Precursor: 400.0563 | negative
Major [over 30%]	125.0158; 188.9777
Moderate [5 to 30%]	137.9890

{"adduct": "[M-H]-", "candidate_formulas": "C16H20ClN3O3S2 (+0.3 ppm), C12H18F2N3O6PS (+3.4 ppm), C14H16F4NO6P (-3.9 ppm); 110 CHNOPSFCl formulas within 5 ppm", "formula": "C16H20ClN3O3S2", "groups": "amide, sulfonamide, benzene ring, thiazole, aryl chloride", "smiles": "CCN(CC)C(=O)Cc1csc(NS(=O)(=O)c2cccc(Cl)c2C)n1", "instrument": "Orbitrap ID-X", "collision_energy": "60% (normalized)"}
